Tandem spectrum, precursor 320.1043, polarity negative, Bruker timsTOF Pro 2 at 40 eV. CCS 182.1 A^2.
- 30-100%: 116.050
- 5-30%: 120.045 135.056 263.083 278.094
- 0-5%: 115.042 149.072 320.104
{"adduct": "[M-H]-", "neutral_mass": "321.1113", "formula": "C18H15N3O3", "groups": "amide; lactam; benzene ring; indole", "name": "N-(4-methyl-3-oxo-3,4-dihydro-2H-1,4-benzoxazin-6-yl)-1H-indole-5-carboxamide", "smiles": "c1cc2cc(C(=O)Nc3ccc4c(c3)N(C)C(=O)CO4)ccc2[nH]1"}
